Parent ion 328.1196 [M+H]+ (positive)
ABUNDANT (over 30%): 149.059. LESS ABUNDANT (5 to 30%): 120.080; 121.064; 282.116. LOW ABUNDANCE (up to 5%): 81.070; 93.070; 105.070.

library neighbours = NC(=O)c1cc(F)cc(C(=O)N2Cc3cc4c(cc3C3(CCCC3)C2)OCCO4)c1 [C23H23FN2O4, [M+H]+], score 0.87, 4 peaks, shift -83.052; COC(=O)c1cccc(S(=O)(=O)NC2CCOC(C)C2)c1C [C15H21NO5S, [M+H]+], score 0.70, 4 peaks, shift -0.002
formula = C15H21NO5S
precursor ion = C15H22NO5S+
fragments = 282.116 C14H20NO3S+, 149.059 C9H9O2+, 121.064 C8H9O+, 120.080 C8H10N+, 81.070 C6H9+
smiles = Cc1cccc(C(NS(=O)(=O)CC2CCCCO2)C(=O)O)c1
instrument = Orbitrap ID-X
collision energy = NCE 20%
